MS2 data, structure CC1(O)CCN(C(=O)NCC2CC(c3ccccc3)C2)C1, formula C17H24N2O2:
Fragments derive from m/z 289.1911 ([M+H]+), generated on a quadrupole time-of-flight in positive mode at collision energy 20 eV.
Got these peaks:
ms2 = [(289.1919,39,"C17H25N2O2+"),(271.1813,57,"C17H23N2O+"),(128.0711,5,"C6H10NO2+"),(127.0871,2,"C6H11N2O+"),(110.0606,10,"C6H8NO+"),(102.0921,12,"C5H12NO+"),(84.0815,100,"C5H10N+")]
Ion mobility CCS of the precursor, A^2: 169.3
